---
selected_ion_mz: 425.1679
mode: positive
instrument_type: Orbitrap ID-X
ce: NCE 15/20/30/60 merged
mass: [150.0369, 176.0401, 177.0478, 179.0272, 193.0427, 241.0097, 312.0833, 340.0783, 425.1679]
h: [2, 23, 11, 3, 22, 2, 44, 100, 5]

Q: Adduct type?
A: [M+H]+
Q: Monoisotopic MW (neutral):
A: 424.1603
Q: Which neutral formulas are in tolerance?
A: C19H28N4O3S2 (+0.8 ppm), C27H21FN2O2 (+4.5 ppm), C19H28F3O5P (-4.8 ppm); 98 CHNOPSFCl formulas within 5 ppm
Q: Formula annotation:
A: C19H28N4O3S2
Q: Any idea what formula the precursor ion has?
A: C19H29N4O3S2+
Q: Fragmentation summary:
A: 340.0783 C14H18N3O3S2+, 312.0833 C13H18N3O2S2+, 193.0427 C9H9N2OS+, 177.0478 C9H9N2S+, 176.0401 C9H8N2S+
Q: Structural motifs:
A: amide; sulfonamide; piperidine; thiazole
Q: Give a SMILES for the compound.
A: c1(-c2nc(C)cs2)cc(S(=O)(=O)N(C)CCC)cn1CC(=O)N1CCCCC1
Q: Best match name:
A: N-METHYL-5-(4-METHYL-1,3-THIAZOL-2-YL)-1-[2-OXO-2-(PIPERIDIN-1-YL)ETHYL]-N-PROPYL-1H-PYRROLE-3-SULFONAMIDE
